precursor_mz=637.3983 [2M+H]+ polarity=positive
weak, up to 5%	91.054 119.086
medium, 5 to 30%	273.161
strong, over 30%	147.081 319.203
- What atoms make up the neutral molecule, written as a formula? C18H26N2O3
- Major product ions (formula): 319.203 C18H27N2O3+; 273.161 C16H21N2O2+; 147.081 C10H11O+
- Structure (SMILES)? CCOC(=O)N1CCC(NC(=O)c2ccc(C(C)C)cc2)CC1
- Which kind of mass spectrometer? Bruker timsTOF Pro 2
- CE: stepped 20/40/60 eV
- Collision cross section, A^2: 270.7
